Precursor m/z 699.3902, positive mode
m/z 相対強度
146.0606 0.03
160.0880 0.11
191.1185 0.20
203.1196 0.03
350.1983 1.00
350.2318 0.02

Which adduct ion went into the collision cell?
[2M+H]+
Assigned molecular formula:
C20H23N5O
Which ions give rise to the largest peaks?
350.1983 C20H24N5O+; 191.1185 C11H15N2O+; 160.0880 C9H10N3+
What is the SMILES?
CCN1C(=O)CC(CNc2nc(C)cc(C)c2C#N)C1c1cccnc1
Record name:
2-({[(2R,3S)-1-ethyl-5-oxo-2-(pyridin-3-yl)pyrrolidin-3-yl]methyl}amino)-4,6-dimethylpyridine-3-carbonitrile
Instrument:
Bruker timsTOF Pro 2
Energy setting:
stepped 20/40/60 eV
Collision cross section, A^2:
268.4
